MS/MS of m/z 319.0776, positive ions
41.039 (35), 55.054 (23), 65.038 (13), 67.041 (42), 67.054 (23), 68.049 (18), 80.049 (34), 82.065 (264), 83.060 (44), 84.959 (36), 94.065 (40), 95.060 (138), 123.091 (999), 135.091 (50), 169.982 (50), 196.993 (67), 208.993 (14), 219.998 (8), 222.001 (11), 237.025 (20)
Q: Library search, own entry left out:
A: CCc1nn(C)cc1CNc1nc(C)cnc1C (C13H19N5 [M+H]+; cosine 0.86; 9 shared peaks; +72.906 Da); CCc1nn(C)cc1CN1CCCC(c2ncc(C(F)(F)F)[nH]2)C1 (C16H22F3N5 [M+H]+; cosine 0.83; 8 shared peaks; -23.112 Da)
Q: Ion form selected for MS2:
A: [M+H]+
Q: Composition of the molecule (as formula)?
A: C15H15ClN4S
Q: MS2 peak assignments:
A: 196.993 C8H6ClN2S+; 169.982 C7H5ClNS+; 135.091 C8H11N2+; 123.091 C7H11N2+; 95.060 C5H7N2+; 94.065 C6H8N+; 83.060 C4H7N2+; 67.041 C4H5N+
Q: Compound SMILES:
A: Cc1nccn1CC1CN(c2nc3ccc(Cl)cc3s2)C1
Q: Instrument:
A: Orbitrap ID-X
Q: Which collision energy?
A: NCE 60
